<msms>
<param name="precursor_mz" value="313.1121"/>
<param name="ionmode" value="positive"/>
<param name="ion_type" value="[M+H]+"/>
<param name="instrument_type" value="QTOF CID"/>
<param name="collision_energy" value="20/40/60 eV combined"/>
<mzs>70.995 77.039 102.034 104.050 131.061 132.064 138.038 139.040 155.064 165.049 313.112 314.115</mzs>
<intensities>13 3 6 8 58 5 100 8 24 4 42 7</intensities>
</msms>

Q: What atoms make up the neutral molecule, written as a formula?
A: C16H16N4OS
Q: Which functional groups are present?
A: amide, aniline nitrogen, nitrile, benzene ring, thiazole
Q: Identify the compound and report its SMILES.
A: N#Cc1ccc(NCC(=O)NCc2csc(C3CC3)n2)cc1
